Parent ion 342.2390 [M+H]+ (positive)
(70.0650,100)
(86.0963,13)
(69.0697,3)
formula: C17H31N3O4
diagnostic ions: 86.0963 = leucine/isoleucine immonium; 70.0650 = pyrrolinium (proline/pyrrolidine immonium)
smiles: CCC(C)C(N)C(=O)N1CCCC1C(=O)NC(C(=O)O)C(C)CC
name: diprotin A
reported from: Bacillus cereus
instrument: Orbitrap ID-X
collision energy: NCE 60%
